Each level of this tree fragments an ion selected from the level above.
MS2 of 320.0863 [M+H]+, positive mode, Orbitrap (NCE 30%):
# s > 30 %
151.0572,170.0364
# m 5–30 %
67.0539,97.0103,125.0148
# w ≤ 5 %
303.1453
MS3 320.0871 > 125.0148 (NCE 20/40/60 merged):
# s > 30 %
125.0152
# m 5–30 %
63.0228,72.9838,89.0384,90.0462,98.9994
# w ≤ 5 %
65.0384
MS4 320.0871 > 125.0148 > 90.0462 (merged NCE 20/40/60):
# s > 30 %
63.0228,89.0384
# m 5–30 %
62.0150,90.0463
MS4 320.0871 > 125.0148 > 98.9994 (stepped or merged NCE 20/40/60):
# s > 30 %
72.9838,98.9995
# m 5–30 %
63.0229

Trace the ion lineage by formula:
C17H19ClNOS+ -(C10H13NOS)-> C7H6Cl+ -(Cl)-> C7H6+
C17H19ClNOS+ -(C10H13NOS)-> C7H6Cl+ -(C2H2)-> C5H4Cl+
Give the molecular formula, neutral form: C17H18ClNOS. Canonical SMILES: O=C(Cc1ccccc1Cl)NC1(c2cccs2)CCCC1.
